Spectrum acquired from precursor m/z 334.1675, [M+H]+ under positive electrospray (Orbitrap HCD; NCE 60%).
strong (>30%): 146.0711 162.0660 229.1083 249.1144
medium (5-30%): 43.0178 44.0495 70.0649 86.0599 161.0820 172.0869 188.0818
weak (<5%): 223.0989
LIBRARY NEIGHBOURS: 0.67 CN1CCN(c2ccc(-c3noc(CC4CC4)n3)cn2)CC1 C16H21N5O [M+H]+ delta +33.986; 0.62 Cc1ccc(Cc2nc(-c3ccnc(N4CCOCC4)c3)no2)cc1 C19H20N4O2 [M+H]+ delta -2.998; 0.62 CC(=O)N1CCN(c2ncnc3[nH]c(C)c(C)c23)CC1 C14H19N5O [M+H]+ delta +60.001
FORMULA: C16H20FN5O2
GROUPS: amide; pyridine; piperazine
SMILES: CC(=O)N1CCN(c2cc(-c3noc(C(C)(C)F)n3)ccn2)CC1
